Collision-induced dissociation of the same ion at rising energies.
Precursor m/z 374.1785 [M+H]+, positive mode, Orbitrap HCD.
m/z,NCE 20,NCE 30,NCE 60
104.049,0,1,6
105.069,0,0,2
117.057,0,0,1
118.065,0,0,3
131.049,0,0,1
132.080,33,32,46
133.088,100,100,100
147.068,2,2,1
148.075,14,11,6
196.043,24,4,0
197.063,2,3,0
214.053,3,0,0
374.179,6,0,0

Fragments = 196.043 C9H10NO2S+; 133.088 C9H11N+; 132.080 C9H10N+
Formula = C21H27NO3S
Smiles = CCOc1cc(C)c(C(C)C)cc1S(=O)(=O)N1CCCc2ccccc21
